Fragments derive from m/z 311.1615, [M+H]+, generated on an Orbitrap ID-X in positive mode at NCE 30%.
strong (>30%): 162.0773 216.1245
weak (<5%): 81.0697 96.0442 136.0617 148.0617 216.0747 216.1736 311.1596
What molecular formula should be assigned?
C16H18N6O
Please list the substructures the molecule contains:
pyridine, piperidine
In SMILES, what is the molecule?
C1C(COc2ccncc2)CCCN1c1ccc2nncn2n1
